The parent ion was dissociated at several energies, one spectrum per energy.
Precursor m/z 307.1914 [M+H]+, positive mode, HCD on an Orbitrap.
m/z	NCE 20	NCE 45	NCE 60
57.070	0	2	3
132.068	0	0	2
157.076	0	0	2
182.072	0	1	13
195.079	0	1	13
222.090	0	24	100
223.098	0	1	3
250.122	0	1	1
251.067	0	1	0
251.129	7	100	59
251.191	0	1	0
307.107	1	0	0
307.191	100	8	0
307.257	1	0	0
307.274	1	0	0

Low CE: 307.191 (C19H23N4+) most intense. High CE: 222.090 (C13H10N4+) most intense.
{"fragments": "251.129 C15H15N4+; 222.090 C13H10N4+", "formula": "C19H22N4", "smiles": "c12nc3ccccc3n1c(NC(C)CC)cc(CCC)c2C#N"}
